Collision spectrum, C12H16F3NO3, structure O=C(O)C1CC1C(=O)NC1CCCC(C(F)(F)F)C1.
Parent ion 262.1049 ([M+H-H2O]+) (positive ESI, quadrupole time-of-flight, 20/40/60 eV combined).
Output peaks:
# Intense (>30%)
112.040 [C5H6NO2+], 131.067 [C7H9F2+], 262.106 [C12H15F3NO2+]
# Moderate (5-30%)
77.019 [C3H3F2+], 84.045 [C4H6NO+], 91.054, 94.029 [C5H4NO+], 109.045 [C7H6F+], 111.061 [C7H8F+]
# Faint (<5%)
83.030 [C5H4F+], 96.035 [C6H5F+], 103.035 [C5H5F2+]
